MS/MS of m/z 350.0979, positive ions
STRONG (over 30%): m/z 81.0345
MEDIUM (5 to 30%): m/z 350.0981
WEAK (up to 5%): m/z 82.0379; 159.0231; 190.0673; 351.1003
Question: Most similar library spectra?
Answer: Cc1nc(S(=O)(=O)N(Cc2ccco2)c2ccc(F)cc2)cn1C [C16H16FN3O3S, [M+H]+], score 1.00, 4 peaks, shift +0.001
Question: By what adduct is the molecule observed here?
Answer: [M+H]+
Question: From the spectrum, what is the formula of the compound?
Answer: C16H16FN3O3S
Question: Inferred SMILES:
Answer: Cc1nc(S(=O)(=O)N(Cc2ccco2)c2ccccc2F)cn1C
Question: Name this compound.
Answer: N-(2-fluorophenyl)-N-[(furan-2-yl)methyl]-1,2-dimethyl-1H-imidazole-4-sulfonamide
Question: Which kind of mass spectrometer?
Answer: Bruker timsTOF Pro 2
Question: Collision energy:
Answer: stepped 20/40/60 eV
Question: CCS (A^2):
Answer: 169.5
